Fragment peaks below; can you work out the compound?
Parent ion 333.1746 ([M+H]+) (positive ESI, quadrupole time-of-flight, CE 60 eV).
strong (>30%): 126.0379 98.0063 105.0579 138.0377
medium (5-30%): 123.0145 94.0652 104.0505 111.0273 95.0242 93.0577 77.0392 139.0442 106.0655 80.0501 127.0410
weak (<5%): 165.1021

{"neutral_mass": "332.1671", "precursor_ion": "C17H25N4OS+", "fragments": "138.0377 C7H8NS+, 126.0379 C6H8NS+, 123.0145 C6H5NS+, 105.0579 C7H7N+, 98.0063 C4H4NS+", "formula": "C17H24N4OS", "rdbe": "8", "groups": "secondary amine, pyrazole, thiazole", "smiles": "C(C)n1nccc1C1OCCC1CNCc1cnc(C2CC2)s1"}
